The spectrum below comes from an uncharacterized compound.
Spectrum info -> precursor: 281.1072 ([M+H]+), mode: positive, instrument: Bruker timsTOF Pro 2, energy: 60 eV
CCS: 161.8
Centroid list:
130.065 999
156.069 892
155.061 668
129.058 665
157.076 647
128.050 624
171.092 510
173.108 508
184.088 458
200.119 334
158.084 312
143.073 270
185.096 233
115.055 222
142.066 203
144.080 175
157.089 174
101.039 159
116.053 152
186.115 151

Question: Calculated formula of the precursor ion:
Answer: C12H17N4O2S+
Question: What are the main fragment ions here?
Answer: 157.076 C10H9N2+; 156.069 C10H8N2+; 155.061 C10H7N2+; 130.065 C9H8N+; 129.058 C9H7N+
Question: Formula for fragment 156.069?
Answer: C10H8N2+
Question: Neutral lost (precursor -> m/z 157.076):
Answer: C2H8N2O2S
Question: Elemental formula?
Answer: C12H16N4O2S
Question: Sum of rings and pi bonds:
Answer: 7
Question: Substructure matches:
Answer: sulfonamide; benzene ring; pyridine
Question: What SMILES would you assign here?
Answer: CN(C)c1cc(CNS(N)(=O)=O)c2ccccc2n1
